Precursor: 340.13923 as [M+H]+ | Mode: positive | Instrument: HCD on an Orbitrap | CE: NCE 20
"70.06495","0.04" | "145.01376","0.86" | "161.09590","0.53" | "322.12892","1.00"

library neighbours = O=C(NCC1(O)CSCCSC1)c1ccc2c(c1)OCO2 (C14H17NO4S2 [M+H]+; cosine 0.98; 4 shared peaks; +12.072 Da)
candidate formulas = C17H25NO2S2 (-2.1 ppm), C13H22FNO8 (-2.9 ppm), C11H22ClN5O5 (+3.0 ppm), C14H27Cl2N3S (+5.0 ppm); 25 CHNOPSFCl formulas within 5 ppm
formula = C17H25NO2S2
fragments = 322.12892 C17H24NOS2+, 161.09590 C11H13O+, 145.01376 C6H9S2+
smiles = CC(C)(C)c1ccc(C(=O)NCC2(O)CSCCSC2)cc1
